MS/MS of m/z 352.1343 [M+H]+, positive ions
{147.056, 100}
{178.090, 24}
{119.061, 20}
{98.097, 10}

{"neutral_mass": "351.1253", "candidate_formulas": "C13H19F6NO3 (+0.3 ppm), C14H18FN7OS (-2.1 ppm), C13H25N3O4S2 (-4.6 ppm), C16H21N3O4S (+5.0 ppm), C13H25ClF3NO2S (+6.7 ppm); 74 CHNOPSFCl formulas within 10 ppm", "formula": "C16H21N3O4S", "smiles": "CS(=O)(=O)CC1CCN(C(=O)Cn2c(=O)[nH]c3ccccc32)CC1", "instrument": "Bruker timsTOF Pro 2", "collision_energy": "40 eV", "ccs": "177.6"}
